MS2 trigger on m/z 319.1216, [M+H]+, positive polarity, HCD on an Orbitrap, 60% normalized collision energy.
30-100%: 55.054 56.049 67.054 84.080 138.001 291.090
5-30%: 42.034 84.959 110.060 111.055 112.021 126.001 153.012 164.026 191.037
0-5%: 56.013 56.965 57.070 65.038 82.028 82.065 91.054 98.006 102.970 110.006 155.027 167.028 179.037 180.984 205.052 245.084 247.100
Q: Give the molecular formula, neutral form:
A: C15H18N4O2S
Q: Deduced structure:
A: Cc1ccc(OC2CCN(C(=O)Nc3cccs3)CC2)nn1
